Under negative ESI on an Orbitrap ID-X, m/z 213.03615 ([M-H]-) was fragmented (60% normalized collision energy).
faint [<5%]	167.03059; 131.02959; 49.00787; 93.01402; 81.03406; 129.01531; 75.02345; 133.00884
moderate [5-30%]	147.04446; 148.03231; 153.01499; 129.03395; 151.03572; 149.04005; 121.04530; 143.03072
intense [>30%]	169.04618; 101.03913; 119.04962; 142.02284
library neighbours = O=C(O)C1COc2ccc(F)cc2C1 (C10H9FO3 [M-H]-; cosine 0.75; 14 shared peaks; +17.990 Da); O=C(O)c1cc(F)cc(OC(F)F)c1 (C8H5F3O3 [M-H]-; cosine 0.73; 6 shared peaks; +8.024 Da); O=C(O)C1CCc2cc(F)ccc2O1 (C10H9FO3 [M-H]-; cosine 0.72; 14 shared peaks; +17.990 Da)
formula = C10H8F2O3
fragments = 169.04618 C9H7F2O-, 153.01499 C8H3F2O-, 148.03231 C9H5FO-, 147.04446 C9H7O2-, 119.04962 C8H7O-
groups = carboxylic acid; benzene ring; aryl fluoride
smiles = O=C(O)C1COc2c(F)cc(F)cc2C1
